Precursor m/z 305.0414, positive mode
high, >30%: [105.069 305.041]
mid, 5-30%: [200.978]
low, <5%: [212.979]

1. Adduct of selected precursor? [M+H]+
2. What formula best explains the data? C14H12N2O2S2
3. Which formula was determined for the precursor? C14H13N2O2S2+
4. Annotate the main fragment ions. 200.978 C6H5N2O2S2+, 105.069 C8H9+
5. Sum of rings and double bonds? 10
6. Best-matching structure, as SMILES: Cc1ccc(CSc2nc3[nH]c(O)cc(=O)c3s2)cc1
7. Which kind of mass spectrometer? Orbitrap ID-X
8. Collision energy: NCE 20
